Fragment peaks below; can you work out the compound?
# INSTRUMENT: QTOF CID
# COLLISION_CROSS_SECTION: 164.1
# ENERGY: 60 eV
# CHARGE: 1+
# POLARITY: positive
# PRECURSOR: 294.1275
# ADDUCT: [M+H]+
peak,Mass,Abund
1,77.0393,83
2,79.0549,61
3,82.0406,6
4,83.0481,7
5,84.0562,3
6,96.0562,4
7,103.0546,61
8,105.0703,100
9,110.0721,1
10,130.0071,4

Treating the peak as [M+H]+ leaves a neutral of 294.1275 - 1.0073 = 293.1202 Da.
Accurate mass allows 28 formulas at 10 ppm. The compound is C14H19N3O2S (+1.5 ppm, 7 rings plus double bonds).
Sub-formulas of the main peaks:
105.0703 C8H9+, loss of C6H11N3O2S
103.0546 C8H7+, loss of C6H13N3O2S
82.0406 C3H4N3+, loss of C11H16O2S
79.0549 C6H7+, loss of C8H13N3O2S
77.0393 C6H5+, loss of C8H15N3O2S; phenyl
Matched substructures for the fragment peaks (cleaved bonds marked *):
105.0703 *CCc1ccccc1
103.0546 *CCc1ccccc1
82.0406 *Nc1ccnn1*
79.0549 *c1ccccc1
The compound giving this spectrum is 2-phenyl-N-[1-(propan-2-yl)-1H-pyrazol-5-yl]ethane-1-sulfonamide, C14H19N3O2S, SMILES CC(C)n1nccc1NS(=O)(=O)CCc1ccccc1.
